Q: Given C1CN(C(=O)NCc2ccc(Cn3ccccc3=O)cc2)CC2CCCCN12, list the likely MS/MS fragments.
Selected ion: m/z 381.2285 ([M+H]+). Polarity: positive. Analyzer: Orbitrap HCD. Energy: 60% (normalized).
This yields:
- abundant: 141.1383 [C8H17N2+]
- less abundant: 139.1227 [C8H15N2+] / 98.0961 [C6H12N+]
